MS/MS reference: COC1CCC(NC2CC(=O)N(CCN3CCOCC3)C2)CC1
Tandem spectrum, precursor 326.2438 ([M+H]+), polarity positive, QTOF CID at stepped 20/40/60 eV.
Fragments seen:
68.0499 3
79.0548 4
81.0704 13
82.0664 7
85.0767 4
100.0760 4
110.0604 34
120.0812 3
127.0869 6
197.1650 4
239.1756 43
326.2444 100
Collision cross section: 184.3
